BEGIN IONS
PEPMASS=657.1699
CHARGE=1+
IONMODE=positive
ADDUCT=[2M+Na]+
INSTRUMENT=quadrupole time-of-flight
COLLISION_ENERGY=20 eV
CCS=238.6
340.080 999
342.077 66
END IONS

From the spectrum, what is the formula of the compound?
C14H17F2NO3S
